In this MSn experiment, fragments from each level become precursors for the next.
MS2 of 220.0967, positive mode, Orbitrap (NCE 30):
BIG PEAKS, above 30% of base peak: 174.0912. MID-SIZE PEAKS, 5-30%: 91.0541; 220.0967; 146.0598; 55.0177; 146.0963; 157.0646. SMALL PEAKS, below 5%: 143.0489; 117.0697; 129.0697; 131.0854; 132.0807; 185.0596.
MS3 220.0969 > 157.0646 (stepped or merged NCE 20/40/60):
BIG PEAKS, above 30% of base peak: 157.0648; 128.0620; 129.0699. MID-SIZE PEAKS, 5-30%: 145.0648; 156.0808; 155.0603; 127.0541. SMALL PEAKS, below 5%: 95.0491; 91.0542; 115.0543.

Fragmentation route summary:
C12H14NO3+ -(CH5NO2)-> C11H9O+
adduct	[M+H]+
formula	C12H13NO3
smiles	O=C1CCC(C(=O)O)(c2ccccc2)CN1
name	6-oxo-3-phenylpiperidine-3-carboxylic acid
